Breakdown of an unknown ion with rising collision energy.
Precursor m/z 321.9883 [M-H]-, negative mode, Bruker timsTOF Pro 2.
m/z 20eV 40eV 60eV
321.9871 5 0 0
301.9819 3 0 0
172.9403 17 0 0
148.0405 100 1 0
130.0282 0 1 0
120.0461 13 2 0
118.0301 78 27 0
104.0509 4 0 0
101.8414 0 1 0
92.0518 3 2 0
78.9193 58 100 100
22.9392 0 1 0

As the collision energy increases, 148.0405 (C8H6NO2-) gives way to 78.9193 (Br-) as the dominant ion.
Peak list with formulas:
172.9403 C6H3BrF-; 148.0405 C8H6NO2-; 118.0301 C7H4NO-; 78.9193 Br-
Formula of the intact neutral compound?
C14H11BrFNO2
What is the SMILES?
O=C(Nc1cccc(CO)c1)c1c(F)cccc1Br
